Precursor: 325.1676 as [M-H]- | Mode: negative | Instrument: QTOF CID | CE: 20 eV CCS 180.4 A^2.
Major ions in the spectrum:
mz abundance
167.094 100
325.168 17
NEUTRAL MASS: 326.1743
CANDIDATE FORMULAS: C9H24FN8O2P (+1.5 ppm), C18H22N4O2 (+1.8 ppm), C17H26O6 (+5.9 ppm), C15H26N4O2S (-8.5 ppm); 32 CHNOPSFCl formulas within 10 ppm
FORMULA: C18H22N4O2
PRECURSOR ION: C18H21N4O2-
FRAGMENTS: 167.094 C7H11N4O-
SMILES: O=C(Cc1cccc(C2CC2)c1)N1CCCC(c2nc(=O)[nH][nH]2)C1
